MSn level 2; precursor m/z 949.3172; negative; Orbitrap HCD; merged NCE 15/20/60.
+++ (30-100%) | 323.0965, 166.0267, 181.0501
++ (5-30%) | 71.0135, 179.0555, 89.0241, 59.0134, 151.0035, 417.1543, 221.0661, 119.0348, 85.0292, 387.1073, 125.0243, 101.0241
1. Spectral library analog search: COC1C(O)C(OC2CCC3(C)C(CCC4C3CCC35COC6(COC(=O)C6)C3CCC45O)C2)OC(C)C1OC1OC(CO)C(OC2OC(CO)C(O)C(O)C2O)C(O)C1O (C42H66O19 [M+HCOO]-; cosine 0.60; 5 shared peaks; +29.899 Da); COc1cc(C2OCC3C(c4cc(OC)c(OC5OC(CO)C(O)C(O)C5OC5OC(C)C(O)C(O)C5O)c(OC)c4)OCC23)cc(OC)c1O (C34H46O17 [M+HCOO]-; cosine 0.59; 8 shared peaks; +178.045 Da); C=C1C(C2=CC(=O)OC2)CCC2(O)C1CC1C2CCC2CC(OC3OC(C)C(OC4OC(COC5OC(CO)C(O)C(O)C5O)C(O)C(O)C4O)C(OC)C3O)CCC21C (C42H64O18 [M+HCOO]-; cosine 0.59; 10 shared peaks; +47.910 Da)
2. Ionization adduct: [M+HCOO]-
3. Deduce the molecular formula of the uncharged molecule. C40H56O23
4. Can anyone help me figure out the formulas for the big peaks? 323.0965 C12H19O10-, 179.0555 C6H11O6-, 71.0135 C3H3O2-
5. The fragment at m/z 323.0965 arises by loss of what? C29H38O15
6. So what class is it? Lignans, neolignans and related compounds > Lignan glycosides
7. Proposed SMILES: COc1cc(C2OCC3C(c4cc(OC)c(OC5OC(COC6OC(CO)C(O)C(O)C6O)C(O)C(O)C5O)c(OC)c4)OCC23)cc(OC)c1OC1OC(CO)C(O)C(O)C1O
